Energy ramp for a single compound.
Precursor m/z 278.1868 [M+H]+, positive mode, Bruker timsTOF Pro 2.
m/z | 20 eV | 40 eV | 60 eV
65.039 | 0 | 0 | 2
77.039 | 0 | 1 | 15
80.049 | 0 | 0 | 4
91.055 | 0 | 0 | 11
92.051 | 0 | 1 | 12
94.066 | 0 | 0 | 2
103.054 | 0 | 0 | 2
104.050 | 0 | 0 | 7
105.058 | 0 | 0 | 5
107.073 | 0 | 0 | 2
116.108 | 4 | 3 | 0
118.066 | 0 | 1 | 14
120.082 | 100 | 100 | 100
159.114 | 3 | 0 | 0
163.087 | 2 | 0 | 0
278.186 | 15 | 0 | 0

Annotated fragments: 120.082 C8H10N+, 118.066 C8H8N+, 92.051 C6H6N+, 91.055 C7H7+, 77.039 C6H5+
Based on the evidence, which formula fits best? C15H23N3O2
Propose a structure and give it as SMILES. CCC1CN(C(=O)NCCc2ccncc2C)CCO1
